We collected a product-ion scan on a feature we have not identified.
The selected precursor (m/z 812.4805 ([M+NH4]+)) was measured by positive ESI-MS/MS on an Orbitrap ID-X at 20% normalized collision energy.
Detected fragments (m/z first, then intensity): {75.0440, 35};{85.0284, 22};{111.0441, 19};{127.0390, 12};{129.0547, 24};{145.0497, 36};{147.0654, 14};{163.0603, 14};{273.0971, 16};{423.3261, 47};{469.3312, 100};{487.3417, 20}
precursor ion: C42H70NO14+
fragments: 469.3312 C30H45O4+, 423.3261 C29H43O2+, 145.0497 C6H9O4+, 129.0547 C6H9O3+, 75.0440 C3H7O2+
formula: C42H66O14
rdbe: 10
class: Prenol lipids / Terpene glycosides
np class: Terpenoids > Triterpenoids
name: Quinovic acid glycoside 2
smiles: OC(=O)C12CCC3(C(=O)O)CCC(C)C(C)C3C1=CCC1C3(C)CCC(OC4OC(C)C(O)C(OC5OC(CO)C(O)C(O)C5O)C4O)C(C)(C)C3CCC12C
